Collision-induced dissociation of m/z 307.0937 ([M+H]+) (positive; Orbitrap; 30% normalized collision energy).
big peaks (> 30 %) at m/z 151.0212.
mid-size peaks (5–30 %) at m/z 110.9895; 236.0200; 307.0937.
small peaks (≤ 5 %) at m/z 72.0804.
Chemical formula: C15H18N2OS2
Structure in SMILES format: CSc1ccccc1C(=O)Nc1nc(C(C)(C)C)cs1
